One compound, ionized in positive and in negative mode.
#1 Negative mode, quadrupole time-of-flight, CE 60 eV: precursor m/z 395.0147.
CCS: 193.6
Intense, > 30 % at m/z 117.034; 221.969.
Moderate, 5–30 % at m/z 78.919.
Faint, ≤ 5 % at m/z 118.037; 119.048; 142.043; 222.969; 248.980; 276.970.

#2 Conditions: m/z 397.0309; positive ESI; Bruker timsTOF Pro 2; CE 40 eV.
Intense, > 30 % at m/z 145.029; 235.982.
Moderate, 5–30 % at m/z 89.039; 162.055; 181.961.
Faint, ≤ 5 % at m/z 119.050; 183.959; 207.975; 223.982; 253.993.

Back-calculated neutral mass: 396.0220 from 395.0147 as [M-H]-, 396.0236 from 397.0309 as [M+H]+.
Formula: C18H13BrN4O2
Fragments: from the [M+H]+ precursor, 235.982 C9H7BrN3+, 162.055 C9H8NO2+, 145.029 C9H5O2+, 89.039 C7H5+
Smiles: c1cccc2oc(C(=O)NCc3nc(-c4ccc(Br)cc4)n[nH]3)cc12
Name: N-{[3-(4-bromophenyl)-1H-1,2,4-triazol-5-yl]methyl}-1-benzofuran-2-carboxamide
